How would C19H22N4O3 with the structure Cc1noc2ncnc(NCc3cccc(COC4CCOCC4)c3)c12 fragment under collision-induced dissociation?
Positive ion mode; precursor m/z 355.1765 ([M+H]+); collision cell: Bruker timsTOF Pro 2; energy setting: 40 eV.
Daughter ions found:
m/e, abundance
253.1091, 100
213.0782, 30
183.0913, 20
146.0603, 17
142.0656, 11
107.0246, 16
105.0705, 79
79.0552, 12
Collision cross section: 179.4
